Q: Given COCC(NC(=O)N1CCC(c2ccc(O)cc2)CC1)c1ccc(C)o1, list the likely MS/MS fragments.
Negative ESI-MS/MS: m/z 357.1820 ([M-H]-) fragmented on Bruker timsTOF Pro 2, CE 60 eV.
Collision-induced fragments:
93.038 3
106.043 7 (C7H6O-)
119.049 59 (C8H7O-)
131.051 9 (C9H7O-)
132.057 64 (C9H8O-)
133.066 4 (C9H9O-)
176.108 100 (C11H14NO-)
CCS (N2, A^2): 204.3
